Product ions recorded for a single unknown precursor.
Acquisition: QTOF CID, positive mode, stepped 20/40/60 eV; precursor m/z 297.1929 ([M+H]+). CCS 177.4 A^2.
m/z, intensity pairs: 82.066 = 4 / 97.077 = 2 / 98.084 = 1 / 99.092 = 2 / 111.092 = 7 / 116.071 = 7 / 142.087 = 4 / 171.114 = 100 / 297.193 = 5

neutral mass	296.1848
precursor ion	C14H25N4O3+
fragments	171.114 C8H15N2O2+, 116.071 C5H10NO2+, 111.092 C6H11N2+
formula	C14H24N4O3
rdbe	5
groups	amide, methoxy, tertiary amine, piperazine
smiles	COCC(=O)N1CCN(Cc2nnc(C(C)(C)C)o2)CC1
